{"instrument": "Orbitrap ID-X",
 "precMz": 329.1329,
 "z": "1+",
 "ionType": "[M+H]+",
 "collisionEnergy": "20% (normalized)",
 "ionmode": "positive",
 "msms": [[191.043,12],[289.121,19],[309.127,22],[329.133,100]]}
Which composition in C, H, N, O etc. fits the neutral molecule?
C13H15F3N6O
Best-matching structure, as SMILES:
CCn1cc(C(=O)Nc2nnc(C)n2C2CC2)c(C(F)(F)F)n1
